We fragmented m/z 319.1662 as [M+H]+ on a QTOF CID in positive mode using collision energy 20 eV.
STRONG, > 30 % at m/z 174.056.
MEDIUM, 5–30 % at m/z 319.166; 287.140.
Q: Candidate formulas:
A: C10H22N8O2S (+0.9 ppm), C17H22N2O4 (+3.0 ppm), C14H26N2O4S (-7.6 ppm), C12H20F2N6O2 (-8.4 ppm), C16H25F2O2P (+9.1 ppm); 35 CHNOPSFCl formulas within 10 ppm
Q: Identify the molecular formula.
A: C17H22N2O4
Q: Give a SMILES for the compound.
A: N1(C(=O)c2ccc3c(c2)CCC(=O)N3)CC(OC)CC1COC
